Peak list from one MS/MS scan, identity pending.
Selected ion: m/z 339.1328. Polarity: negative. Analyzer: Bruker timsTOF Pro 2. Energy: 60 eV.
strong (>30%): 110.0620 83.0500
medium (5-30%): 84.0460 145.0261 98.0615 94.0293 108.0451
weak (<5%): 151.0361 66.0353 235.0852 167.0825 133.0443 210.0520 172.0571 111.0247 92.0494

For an [M-H]- ion, the uncharged species has mass 339.1328 + 1.0073 = 340.1401 Da.
Of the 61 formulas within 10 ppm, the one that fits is C17H19F3N2O2 (+0.6 ppm, RDBE 8).
Top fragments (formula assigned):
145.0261 C7H4F3-, loss of C10H14N2O2
108.0451 C6H6NO-, loss of C11H12F3NO
98.0615 C5H8NO-, loss of C12H10F3NO
94.0293 C5H4NO-, loss of C12H14F3NO
84.0460 C4H6NO-, loss of C13H12F3NO
83.0500 C5H7O-, loss of C12H11F3N2O
Interpreted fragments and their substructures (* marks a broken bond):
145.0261 *c1ccc(C(F)(F)F)cc1
98.0615 *C1(C(=O)NC)CC1
94.0293 *C(=O)NC1CC(*)C1
Conclusion: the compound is FC(F)(F)c1ccc(C2CC(NC(=O)C3(C(=O)NC)CC3)C2)cc1, formula C17H19F3N2O2.
Isomeric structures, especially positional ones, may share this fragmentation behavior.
